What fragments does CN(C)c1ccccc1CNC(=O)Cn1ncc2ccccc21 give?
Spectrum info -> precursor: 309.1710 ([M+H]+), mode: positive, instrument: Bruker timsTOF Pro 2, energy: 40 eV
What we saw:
质荷比  相对强度  归属
134.097  1.00  C9H12N+
131.061  0.33  C8H7N2+
118.065  0.11  C8H8N+
119.073  0.10  C8H9N+
91.054  0.07  C7H7+
122.097  0.05  C8H12N+
107.073  0.03  C7H9N+
103.055  0.02  C8H7+
